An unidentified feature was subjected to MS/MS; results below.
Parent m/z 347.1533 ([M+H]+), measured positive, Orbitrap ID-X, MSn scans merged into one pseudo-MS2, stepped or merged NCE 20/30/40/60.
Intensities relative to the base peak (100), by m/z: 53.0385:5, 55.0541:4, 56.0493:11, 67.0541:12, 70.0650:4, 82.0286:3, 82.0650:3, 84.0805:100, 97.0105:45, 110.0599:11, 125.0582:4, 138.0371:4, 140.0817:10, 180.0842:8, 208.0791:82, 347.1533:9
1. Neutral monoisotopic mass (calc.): 346.1463
2. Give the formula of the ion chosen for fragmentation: C17H23N4O2S+
3. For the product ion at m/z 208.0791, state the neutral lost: C6H9N3O
4. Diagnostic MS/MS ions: 84.0805 = tetrahydropyridinium (piperidine type)
5. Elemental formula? C17H22N4O2S
6. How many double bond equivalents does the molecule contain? 9
7. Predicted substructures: amide, piperidine, thiophene
8. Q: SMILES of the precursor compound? CN(C)c1nccnc1OC1CCCN(C(=O)Cc2cccs2)C1
